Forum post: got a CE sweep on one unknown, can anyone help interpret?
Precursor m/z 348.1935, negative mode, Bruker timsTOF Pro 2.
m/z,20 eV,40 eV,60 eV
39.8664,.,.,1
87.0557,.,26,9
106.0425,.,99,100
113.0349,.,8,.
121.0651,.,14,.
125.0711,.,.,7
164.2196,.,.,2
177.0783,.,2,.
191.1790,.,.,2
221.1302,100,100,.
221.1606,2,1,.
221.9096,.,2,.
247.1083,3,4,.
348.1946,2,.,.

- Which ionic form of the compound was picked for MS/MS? [M-H]-
- Can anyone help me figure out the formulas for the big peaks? 221.1302 C12H17N2O2-; 121.0651 C8H9O-; 87.0557 C3H7N2O-
- Elemental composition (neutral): C18H27N3O4
- Write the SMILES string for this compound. COc1ccc(CCNC(=O)C(C)NC(=O)NCC2CCCO2)cc1
